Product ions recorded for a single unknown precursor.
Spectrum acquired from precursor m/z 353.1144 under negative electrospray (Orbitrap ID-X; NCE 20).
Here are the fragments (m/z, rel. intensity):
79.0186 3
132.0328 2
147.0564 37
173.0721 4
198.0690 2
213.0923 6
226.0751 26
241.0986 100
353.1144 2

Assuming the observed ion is [M-H]-, M is 353.1144 + 1.0073 = 354.1217 Da.
Of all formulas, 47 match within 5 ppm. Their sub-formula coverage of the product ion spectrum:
C19H18N2O5 +0.3 ppm, 100%
C14H19ClN6O3 +2.7 ppm, 100%
C16H19FN2O6 -2.9 ppm, 100%
C13H19N6O4P +3.2 ppm, 100%
Coverage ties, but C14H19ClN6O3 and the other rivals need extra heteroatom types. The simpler C19H18N2O5 is right (+0.3 ppm; RDBE 12).
What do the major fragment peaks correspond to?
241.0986 C14H13N2O2-, loss of C5H4O3
226.0751 C13H10N2O2-, loss of C6H7O3
213.0923 C14H13O2-, loss of C5H4N2O3
173.0721 C10H9N2O-, loss of C9H8O4
147.0564 C8H7N2O-, loss of C11H10O4
Solution: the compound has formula C19H18N2O5 and SMILES o1cccc1C1CC(c2ccc(OC)cc2)=NN1C(=O)C1CC1C(=O)O.
